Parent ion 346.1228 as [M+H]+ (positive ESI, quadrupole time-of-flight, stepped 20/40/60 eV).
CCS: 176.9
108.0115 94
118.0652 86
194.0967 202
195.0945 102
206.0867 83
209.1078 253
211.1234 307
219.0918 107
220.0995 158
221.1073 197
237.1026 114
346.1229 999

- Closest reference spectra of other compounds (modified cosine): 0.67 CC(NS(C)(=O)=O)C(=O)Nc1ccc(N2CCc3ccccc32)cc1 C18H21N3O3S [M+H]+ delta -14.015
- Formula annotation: C17H19N3O3S
- Exercise: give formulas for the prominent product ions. 237.1026 C15H13N2O+; 221.1073 C15H13N2+; 211.1234 C14H15N2+; 209.1078 C14H13N2+; 194.0967 C14H12N+
- Degrees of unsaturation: 10
- Structure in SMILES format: CS(=O)(=O)NCC(=O)Nc1ccccc1N1CCc2ccccc21
